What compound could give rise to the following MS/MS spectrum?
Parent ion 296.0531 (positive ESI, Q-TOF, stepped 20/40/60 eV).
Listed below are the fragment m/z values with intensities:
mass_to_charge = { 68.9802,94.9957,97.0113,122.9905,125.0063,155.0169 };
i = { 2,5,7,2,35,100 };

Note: [M+H]+ assumed; M = 296.0531 - 1.0073 = 295.0458 Da.
Neutral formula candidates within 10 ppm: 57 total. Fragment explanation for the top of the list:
C10H7F2N7S +2.2 ppm, 100%
C12H13N3O2S2 +3.1 ppm, 100%
C8H13N3O7S -5.4 ppm, 100%
C7H14ClN7S2 +6.0 ppm, 100%
Coverage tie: C12H13N3O2S2 and C10H7F2N7S. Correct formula C12H13N3O2S2, mass error +3.1 ppm, RDBE 8.
Can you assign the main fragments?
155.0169 C7H7O2S+, loss of C5H7N3S
125.0063 C6H5OS+, loss of C6H9N3OS
97.0113 C5H5S+, loss of C7H9N3O2S
94.9957 C5H3S+, loss of C7H11N3O2S
The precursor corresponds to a C12H13N3O2S2 species with structure COC(=O)c1csc(CSc2nnc(C3CC3)[nH]2)c1.
